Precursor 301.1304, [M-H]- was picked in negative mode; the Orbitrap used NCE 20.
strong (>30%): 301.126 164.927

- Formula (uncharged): C15H18N4O3
